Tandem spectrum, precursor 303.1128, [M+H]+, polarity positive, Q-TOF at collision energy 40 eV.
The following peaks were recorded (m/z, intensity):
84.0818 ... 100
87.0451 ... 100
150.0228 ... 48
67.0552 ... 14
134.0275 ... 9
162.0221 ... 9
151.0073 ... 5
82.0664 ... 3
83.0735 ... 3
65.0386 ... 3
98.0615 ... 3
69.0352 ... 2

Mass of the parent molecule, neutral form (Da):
302.1049
What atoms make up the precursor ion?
C11H19N4O4S+
Fragment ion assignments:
150.0228 C4H8NO3S+, 134.0275 C4H8NO2S+, 87.0451 C4H7O2+, 84.0818 C5H10N+, 67.0552 C5H7+
Annotate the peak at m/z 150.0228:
C4H8NO3S+
m/z 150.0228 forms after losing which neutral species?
C7H11N3O
Hallmark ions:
84.0818 = tetrahydropyridinium (piperidine type)
Identify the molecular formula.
C11H18N4O4S
Number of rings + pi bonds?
5
Which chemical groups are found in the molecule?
carboxylic acid, sulfonamide, piperidine
Q: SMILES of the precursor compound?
O=C(O)CCCS(=O)(=O)N1CCCC(n2ccnn2)C1
What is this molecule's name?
4-{[3-(1H-1,2,3-triazol-1-yl)piperidin-1-yl]sulfonyl}butanoic acid
